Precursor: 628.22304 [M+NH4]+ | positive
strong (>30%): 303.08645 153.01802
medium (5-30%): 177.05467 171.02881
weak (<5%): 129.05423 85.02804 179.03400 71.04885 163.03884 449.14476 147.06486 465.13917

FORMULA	C28H34O15
FRAGMENTS	303.08645 C16H15O6+; 177.05467 C10H9O3+; 153.01802 C7H5O4+
NP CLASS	Shikimates and Phenylpropanoids / Flavonoids
GROUPS	ketone, phenol, alcohol, methoxy, glycoside, benzene ring
SMILES	COc1ccc(C2CC(=O)c3c(O)cc(OC4OC(COC5OC(C)C(O)C(O)C5O)C(O)C(O)C4O)cc3O2)cc1O
NAME	hesperidin
REPORTED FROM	Citrus reticulata, Citrus deliciosa and 56 more
INSTRUMENT	Orbitrap ID-X
COLLISION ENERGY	merged NCE 15/20/60
